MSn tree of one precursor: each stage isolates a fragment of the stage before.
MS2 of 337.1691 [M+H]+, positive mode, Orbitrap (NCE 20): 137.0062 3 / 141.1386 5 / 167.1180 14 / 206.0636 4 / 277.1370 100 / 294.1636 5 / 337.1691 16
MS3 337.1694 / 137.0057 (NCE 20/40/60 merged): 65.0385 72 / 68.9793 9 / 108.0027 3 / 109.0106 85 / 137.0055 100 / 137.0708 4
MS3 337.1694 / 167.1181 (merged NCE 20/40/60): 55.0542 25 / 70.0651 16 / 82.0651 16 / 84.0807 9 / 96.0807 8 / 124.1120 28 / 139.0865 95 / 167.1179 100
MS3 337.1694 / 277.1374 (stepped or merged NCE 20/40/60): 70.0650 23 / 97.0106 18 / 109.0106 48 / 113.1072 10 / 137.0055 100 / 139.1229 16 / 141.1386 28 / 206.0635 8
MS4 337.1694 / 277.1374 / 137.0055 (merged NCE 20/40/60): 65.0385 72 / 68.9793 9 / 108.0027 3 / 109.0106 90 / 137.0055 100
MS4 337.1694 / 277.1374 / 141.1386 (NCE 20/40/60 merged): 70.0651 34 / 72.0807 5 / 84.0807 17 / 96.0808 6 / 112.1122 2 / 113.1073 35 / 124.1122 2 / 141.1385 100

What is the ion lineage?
C16H25N4O2S+, minus C9H20N4O gives C7H5OS+
C16H25N4O2S+, minus C7H10N2OS gives C9H15N2O+
C16H25N4O2S+, minus CH4N2O gives C15H21N2OS+, minus C8H16N2 gives C7H5OS+
C16H25N4O2S+, minus CH4N2O gives C15H21N2OS+, minus C7H4OS gives C8H17N2+
Q: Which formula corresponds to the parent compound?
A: C16H24N4O2S
Q: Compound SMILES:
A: NC(=O)NC(CC(=O)N1CCC(N2CCCC2)C1)c1cccs1
Q: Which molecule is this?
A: (3-{[1,3'-bipyrrolidin]-1'-yl}-3-oxo-1-(thiophen-2-yl)propyl)urea
